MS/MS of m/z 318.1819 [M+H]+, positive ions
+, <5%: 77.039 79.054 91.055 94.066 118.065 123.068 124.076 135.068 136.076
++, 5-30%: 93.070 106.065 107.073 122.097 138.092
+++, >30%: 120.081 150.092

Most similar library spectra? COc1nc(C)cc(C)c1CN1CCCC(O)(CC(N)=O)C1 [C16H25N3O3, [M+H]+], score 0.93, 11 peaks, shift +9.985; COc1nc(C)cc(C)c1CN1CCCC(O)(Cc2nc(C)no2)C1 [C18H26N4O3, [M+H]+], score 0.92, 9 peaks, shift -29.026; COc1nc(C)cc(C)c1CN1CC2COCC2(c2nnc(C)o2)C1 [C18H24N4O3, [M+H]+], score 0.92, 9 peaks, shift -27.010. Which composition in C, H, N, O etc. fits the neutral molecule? C17H23N3O3. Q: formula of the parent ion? C17H24N3O3+. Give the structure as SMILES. COc1nc(C)cc(C)c1CNC(=O)C1CC(=O)N(C2CC2)C1. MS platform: Bruker timsTOF Pro 2. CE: 40 eV. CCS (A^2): 165.9.
